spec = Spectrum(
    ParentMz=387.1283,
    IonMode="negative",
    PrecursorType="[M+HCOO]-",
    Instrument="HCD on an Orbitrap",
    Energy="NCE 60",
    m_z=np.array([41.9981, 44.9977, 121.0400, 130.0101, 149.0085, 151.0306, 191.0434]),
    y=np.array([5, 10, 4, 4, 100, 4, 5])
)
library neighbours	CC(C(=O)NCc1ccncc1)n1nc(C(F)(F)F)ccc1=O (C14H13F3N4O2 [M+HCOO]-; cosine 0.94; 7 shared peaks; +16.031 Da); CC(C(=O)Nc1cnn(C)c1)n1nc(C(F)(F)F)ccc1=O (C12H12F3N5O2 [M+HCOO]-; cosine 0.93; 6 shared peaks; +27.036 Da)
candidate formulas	C17H23FO4S (0.0 ppm), C15H17F3N4O2 (-0.8 ppm), C11H23ClN4O6 (-1.5 ppm), C10H18ClF3N8 (+1.7 ppm); 36 CHNOPSFCl formulas within 5 ppm
formula	C15H17F3N4O2
diagnostic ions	41.9981 = cyanate
groups	amide, nitrile, trifluoromethyl
smiles	CC(C(=O)NC1(C#N)CCCCC1)n1nc(C(F)(F)F)ccc1=O
